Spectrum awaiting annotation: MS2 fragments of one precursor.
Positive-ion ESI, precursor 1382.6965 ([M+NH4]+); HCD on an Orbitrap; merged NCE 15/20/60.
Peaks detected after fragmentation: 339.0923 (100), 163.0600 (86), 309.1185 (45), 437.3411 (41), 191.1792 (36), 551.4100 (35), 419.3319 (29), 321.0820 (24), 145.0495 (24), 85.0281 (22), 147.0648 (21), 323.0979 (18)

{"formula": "C65H104O30", "smiles": "CCCC=CC(=O)OC1CC(C)(C)CC2C13C(O)CC1(C)C4(C)CCC5C(C)(C)C(OC6OC(C(=O)O)C(O)C(OC7OC(CO)C(O)C(O)C7OC7OC(C)C(O)C(O)C7OC7OCC(O)(CO)C7O)C6OC6OC(CO)C(O)C(O)C6O)CCC5(C)C4CCC21OC3O"}
